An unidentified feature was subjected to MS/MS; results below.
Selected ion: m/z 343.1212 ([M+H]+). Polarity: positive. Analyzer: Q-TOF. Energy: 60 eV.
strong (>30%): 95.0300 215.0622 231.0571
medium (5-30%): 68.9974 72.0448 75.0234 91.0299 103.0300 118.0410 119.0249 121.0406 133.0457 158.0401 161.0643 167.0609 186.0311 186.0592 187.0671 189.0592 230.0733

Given [M+H]+, one obtains M = 343.1212 - 1.0073 = 342.1139 Da.
Formula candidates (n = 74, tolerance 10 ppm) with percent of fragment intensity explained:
C14H16F2N4O4 -0.1 ppm, 97%
C10H21ClFN6O2P +0.9 ppm, 93%
C10H15FN10OS +1.2 ppm, 91%
C15H20FN2O4P -1.6 ppm, 97%
C17H15FN4O3 +3.2 ppm, 100%
No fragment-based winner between C17H15FN4O3 and C14H16F2N4O4; C17H15FN4O3 is assigned (+3.2 ppm, RDBE 12).
Explained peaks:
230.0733 C12H9FN3O+, loss of C5H7NO2
158.0401 C10H5FN+, loss of C7H11N3O3
95.0300 C6H4F+, loss of C11H12N4O3
75.0234 C6H3+, loss of C11H13FN4O3
72.0448 C3H6NO+, loss of C14H10FN3O2
On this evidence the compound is 2-{3-[6-(4-fluorophenoxy)pyridin-3-yl]-1,2,4-oxadiazol-5-yl}-N,N-dimethylacetamide (C17H15FN4O3), SMILES CN(C)C(=O)Cc1nc(-c2ccc(Oc3ccc(F)cc3)nc2)no1.
